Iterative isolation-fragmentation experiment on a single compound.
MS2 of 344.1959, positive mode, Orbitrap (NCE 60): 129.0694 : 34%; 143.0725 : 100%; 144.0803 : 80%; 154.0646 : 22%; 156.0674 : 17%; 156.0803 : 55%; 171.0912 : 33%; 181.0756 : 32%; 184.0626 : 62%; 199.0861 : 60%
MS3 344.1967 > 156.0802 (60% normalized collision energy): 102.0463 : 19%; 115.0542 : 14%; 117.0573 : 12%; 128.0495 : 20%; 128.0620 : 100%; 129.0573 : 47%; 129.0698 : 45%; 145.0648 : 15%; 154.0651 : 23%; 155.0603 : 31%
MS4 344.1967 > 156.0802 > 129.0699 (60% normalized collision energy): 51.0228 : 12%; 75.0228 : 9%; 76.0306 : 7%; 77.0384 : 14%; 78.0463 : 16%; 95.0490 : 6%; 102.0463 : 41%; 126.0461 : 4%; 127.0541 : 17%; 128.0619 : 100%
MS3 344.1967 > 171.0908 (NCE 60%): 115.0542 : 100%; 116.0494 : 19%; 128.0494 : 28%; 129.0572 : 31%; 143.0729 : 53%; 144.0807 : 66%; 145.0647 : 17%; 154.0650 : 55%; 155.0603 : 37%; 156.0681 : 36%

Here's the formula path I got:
C19H26N3O3+ -(C8H16N2O3)-> C11H10N+ -(CHN)-> C10H9+
C19H26N3O3+ -(C8H15NO3)-> C11H11N2+
1. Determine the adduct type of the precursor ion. [M+H]+
2. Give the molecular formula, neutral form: C19H25N3O3
3. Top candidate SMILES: C(CC(C)C)(NC(=O)N1CCc2c([nH]c3ccccc23)C1)C(=O)OC
